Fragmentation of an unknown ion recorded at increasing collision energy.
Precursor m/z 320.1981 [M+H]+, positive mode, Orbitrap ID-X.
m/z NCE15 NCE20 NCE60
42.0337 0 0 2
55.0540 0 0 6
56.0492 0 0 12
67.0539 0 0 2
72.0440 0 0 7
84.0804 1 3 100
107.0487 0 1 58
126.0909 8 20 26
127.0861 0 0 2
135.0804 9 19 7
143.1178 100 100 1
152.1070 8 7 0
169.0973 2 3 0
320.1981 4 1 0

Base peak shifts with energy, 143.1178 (C7H15N2O+) first, then 84.0804 (C5H10N+) at the top of the ramp.
Q: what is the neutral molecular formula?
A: C17H25N3O3
Q: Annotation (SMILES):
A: C1CN(C(C)=O)CCC1NC(=O)NC(C)Cc1ccc(O)cc1
